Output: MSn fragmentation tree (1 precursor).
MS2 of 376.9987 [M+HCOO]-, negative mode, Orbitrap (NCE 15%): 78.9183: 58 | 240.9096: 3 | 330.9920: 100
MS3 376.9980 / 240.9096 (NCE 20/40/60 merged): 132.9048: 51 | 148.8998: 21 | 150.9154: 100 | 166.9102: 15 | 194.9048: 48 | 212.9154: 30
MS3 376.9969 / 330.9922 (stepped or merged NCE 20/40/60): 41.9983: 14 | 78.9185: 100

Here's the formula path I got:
C12H14BrN2O7-, minus CH2O2 gives C11H12BrN2O5-
1. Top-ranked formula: C11H13BrN2O5
2. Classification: Nucleosides, nucleotides, and analogues > Pyrimidine nucleosides > Pyrimidine 2-deoxyribonucleosides
3. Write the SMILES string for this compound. OCC1OC(n2cc(C=CBr)c(=O)[nH]c2=O)CC1O
4. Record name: Brivudine
